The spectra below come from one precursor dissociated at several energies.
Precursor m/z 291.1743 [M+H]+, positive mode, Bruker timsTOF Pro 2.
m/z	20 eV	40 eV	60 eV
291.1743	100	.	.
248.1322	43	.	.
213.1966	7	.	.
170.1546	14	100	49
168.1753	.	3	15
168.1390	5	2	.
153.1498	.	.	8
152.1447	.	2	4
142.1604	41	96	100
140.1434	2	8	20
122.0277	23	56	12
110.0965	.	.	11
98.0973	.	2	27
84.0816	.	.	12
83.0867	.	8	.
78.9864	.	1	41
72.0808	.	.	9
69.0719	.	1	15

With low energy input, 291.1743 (C13H27N2O3S+) is the prominent product ion; with high energy input, 142.1604 (C9H20N+) is.
Fragments	248.1322 C11H22NO3S+; 170.1546 C10H20NO+; 168.1753 C11H22N+; 142.1604 C9H20N+; 140.1434 C9H18N+; 122.0277 C3H8NO2S+; 110.0965 C7H12N+; 98.0973 C6H12N+
Formula	C13H26N2O3S
Smiles	C(=O)(C(C)NS(C)(=O)=O)N1CCCC(CCC)CC1
